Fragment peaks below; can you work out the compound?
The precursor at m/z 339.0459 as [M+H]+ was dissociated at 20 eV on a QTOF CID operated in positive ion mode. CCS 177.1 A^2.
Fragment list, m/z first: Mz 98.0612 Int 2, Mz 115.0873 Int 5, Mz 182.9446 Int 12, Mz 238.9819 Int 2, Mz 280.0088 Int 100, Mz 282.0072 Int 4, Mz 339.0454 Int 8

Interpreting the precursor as [M+H]+ gives M = 339.0459 - 1.0073, i.e. 338.0386 Da.
The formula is C13H15BrN4O2 (+2.3 ppm, RDBE 8).
Can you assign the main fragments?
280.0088 C11H11BrN3O+, loss of C2H5NO
115.0873 C5H11N2O+, loss of C8H5BrN2O
Annotated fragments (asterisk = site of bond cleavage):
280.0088 *C(C)NCc1noc(-c2cccc(Br)c2)n1
115.0873 *CNC(C)CC(N)=O
Result: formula C13H15BrN4O2, SMILES n1oc(-c2cccc(Br)c2)nc1CNC(C)CC(N)=O
